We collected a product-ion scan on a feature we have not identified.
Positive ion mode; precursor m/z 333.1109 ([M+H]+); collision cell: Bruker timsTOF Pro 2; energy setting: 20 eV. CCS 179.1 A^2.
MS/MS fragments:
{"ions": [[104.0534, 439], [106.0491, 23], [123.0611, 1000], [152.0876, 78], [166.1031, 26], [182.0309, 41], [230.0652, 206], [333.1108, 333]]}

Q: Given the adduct [M+H]+, what is the neutral mass? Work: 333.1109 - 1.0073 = 332.1036 Da.
Taking C14H21FN2O2S2 from the 78 candidates at 10 ppm (+2.3 ppm error, RDBE 5).
So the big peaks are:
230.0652 C10H13FNO2S+, loss of C4H9NS
182.0309 C5H12NO2S2+, loss of C9H10FN
152.0876 C9H11FN+, loss of C5H11NO2S2
123.0611 C8H8F+, loss of C6H14N2O2S2
104.0534 C4H10NS+, loss of C10H12FNO2S
Hence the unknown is C1CN(S(=O)(=O)CCNCc2cc(F)ccc2C)CCS1, corresponding to C14H21FN2O2S2.
